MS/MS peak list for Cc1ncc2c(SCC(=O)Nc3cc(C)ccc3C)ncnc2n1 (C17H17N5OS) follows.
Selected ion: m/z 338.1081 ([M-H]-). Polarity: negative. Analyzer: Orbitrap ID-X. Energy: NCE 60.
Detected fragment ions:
>30%: [177.0230 [C7H5N4S-]]
5-30%: [161.0459; 169.0761; 196.0869; 237.1135; 264.1241]
<5%: [157.0510; 159.0667]
